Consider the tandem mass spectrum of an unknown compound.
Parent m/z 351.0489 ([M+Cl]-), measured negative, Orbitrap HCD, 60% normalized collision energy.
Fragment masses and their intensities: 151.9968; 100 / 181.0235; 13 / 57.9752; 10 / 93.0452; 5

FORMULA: C15H13FN4OS
SMILES: CN(CC(=O)Nc1cccnc1)c1nc2c(F)cccc2s1
